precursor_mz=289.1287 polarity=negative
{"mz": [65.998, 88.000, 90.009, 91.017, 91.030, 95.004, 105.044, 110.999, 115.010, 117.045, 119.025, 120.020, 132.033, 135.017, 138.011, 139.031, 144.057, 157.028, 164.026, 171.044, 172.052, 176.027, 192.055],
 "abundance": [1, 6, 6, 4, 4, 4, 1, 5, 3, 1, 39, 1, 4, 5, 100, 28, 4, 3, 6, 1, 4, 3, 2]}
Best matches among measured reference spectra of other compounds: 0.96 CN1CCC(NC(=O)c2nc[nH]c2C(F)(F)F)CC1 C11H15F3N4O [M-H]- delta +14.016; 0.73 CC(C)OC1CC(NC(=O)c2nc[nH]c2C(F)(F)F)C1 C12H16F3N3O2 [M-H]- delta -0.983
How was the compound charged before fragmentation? [M-H]-
What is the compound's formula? C12H17F3N4O
Which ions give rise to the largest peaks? 138.011 C5HFN3O-, 119.025 C6H3N2O-, 90.009 C4N3-
What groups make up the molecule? amide, tertiary amine, piperidine, imidazole, trifluoromethyl
Identify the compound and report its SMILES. CCN1CCC(NC(=O)c2nc[nH]c2C(F)(F)F)CC1
Instrument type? Bruker timsTOF Pro 2
Which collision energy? 60 eV
CCS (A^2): 171.2
